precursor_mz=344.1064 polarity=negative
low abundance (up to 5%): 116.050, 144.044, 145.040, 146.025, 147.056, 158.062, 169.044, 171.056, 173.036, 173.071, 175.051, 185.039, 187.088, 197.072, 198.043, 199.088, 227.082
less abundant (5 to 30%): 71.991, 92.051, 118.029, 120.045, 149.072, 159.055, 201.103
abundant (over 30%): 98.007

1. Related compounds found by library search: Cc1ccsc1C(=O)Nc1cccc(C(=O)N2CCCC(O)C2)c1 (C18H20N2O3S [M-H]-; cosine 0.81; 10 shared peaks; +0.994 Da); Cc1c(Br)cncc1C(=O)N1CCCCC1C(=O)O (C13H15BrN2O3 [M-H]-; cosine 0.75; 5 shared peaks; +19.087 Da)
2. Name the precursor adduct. [M-H]-
3. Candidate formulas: C17H19N3O3S (-3.0 ppm), C15H13F2N7O (-3.7 ppm), C13H15N9OS (+4.8 ppm), C14H29Cl2NS2 (+5.3 ppm), C12H22F3N3OS2 (-5.7 ppm); 74 CHNOPSFCl formulas within 10 ppm
4. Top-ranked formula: C17H19N3O3S
5. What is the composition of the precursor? C17H18N3O3S-
6. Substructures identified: amide, alcohol, benzene ring, piperidine
7. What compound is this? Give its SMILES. Cc1nscc1C(=O)Nc1cccc(C(=O)N2CCCC(O)C2)c1
8. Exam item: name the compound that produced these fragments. N-[3-(3-hydroxypiperidine-1-carbonyl)phenyl]-3-methyl-1,2-thiazole-4-carboxamide
9. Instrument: Bruker timsTOF Pro 2
10. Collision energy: 60 eV
11. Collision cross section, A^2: 180.7
